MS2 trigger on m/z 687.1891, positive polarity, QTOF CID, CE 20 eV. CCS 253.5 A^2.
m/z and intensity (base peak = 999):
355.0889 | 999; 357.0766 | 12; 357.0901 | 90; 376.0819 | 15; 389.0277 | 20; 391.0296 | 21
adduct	[2M+Na]+
formula	C17H17FN2O2S
